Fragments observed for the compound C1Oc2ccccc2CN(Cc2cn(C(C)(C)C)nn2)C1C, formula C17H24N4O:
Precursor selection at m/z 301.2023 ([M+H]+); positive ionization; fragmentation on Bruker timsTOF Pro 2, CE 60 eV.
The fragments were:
77.040, 305 <C6H5+> / 82.041, 322 <C3H4N3+> / 91.055, 1000 <C7H7+> / 94.066, 762 <C6H8N+> / 107.050, 226 <C7H7O+> / 115.054, 204 <C9H7+> / 119.086, 231 <C9H11+> / 176.108, 223 <C11H14NO+>
CCS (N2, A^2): 175.3
